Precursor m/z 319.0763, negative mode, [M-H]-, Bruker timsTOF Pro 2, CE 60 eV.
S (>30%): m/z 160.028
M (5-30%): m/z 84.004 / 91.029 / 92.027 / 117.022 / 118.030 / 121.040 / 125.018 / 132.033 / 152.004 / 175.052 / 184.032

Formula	C15H16N2O4S
Smiles	CCc1nc(NC(=O)c2cccc(OC)c2)sc1C(=O)OC
Name	methyl 4-ethyl-2-(3-methoxybenzamido)-1,3-thiazole-5-carboxylate
